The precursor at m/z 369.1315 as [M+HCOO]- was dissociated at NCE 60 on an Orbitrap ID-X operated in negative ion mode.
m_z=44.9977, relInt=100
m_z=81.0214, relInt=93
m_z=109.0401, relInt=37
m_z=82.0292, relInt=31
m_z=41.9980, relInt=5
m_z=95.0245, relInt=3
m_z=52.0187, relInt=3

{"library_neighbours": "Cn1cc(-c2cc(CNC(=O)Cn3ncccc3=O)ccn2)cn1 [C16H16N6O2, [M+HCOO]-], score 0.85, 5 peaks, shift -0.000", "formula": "C16H16N6O2", "fragments": "109.0401 C5H5N2O-; 95.0245 C4H3N2O-; 41.9980 CNO-", "smiles": "Cn1nccc1-c1cncc(CNC(=O)Cn2ncccc2=O)c1"}
